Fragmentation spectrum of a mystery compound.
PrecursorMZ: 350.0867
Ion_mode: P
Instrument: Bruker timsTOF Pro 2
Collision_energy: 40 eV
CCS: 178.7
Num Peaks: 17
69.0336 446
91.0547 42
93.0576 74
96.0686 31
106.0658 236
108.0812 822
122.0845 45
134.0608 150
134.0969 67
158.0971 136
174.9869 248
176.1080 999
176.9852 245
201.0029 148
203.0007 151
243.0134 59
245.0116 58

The [M+H]+ assignment implies a neutral mass of 350.0867 - 1.0073 = 349.0794 Da.
The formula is C16H20BrN3O (+1.3 ppm, RDBE 8).
Peak-by-peak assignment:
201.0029 C7H10BrN2+, loss of C9H11NO
176.1080 C11H14NO+, loss of C5H7BrN2
174.9869 C5H8BrN2+, loss of C11H13NO
158.0971 C11H12N+, loss of C5H9BrN2O
134.0608 C8H8NO+, loss of C8H13BrN2
108.0812 C7H10N+, loss of C9H11BrN2O
106.0658 C7H8N+, loss of C9H13BrN2O
93.0576 C6H7N+, loss of C10H14BrN2O
69.0336 C4H5O+, loss of C12H16BrN3
Solution: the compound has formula C16H20BrN3O and SMILES c1cc(NC(=O)CC(C)n2nc(C)c(Br)c2C)ccc1C.
